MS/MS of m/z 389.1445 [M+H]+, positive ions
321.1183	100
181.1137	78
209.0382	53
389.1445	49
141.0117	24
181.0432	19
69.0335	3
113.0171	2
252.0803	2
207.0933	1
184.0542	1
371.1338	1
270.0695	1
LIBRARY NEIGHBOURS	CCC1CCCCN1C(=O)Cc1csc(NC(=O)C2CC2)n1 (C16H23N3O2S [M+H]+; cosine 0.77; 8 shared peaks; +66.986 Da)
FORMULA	C19H21FN4O2S
PRECURSOR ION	C19H22FN4O2S+
FRAGMENTS	321.1183 C15H18FN4OS+; 209.0382 C9H9N2O2S+; 181.1137 C10H14FN2+
SMILES	O=C(Nc1nc(CC(=O)N2CCN(c3ccc(F)cc3)CC2)cs1)C1CC1
INSTRUMENT	Orbitrap ID-X
COLLISION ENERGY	30% (normalized)
